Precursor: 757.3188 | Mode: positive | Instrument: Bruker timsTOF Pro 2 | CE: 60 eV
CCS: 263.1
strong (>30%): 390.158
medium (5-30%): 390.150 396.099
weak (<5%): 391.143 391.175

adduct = [2M+Na]+
formula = C19H21N5O3
rdbe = 12
